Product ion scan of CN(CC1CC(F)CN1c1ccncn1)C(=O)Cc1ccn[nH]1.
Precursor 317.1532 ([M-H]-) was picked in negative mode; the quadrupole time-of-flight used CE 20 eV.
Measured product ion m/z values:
<peaks>
317.153=4
297.147=32
202.098=10
138.067=100
107.026=27
94.041=20
81.046=5
</peaks>
Ion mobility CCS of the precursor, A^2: 180.0
